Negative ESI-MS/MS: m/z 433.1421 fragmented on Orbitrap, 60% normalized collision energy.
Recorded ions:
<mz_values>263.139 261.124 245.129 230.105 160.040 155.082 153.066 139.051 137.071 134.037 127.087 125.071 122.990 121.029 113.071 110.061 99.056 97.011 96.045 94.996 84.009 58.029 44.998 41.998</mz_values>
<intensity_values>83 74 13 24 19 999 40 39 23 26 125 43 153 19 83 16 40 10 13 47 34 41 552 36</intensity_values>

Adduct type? [M+HCOO]-. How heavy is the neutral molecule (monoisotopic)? 388.1457. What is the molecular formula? C20H24N2O4S. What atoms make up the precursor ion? C21H25N2O6S-. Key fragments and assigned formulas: 263.139 C14H19N2O3-, 155.082 C7H11N2O2-, 127.087 C6H11N2O-, 122.990 C6H3OS-, 113.071 C5H9N2O-. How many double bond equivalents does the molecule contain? 10. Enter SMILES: COc1ccc(C(O)CNC(=O)C2CCCN2C(=O)Cc2cccs2)cc1.
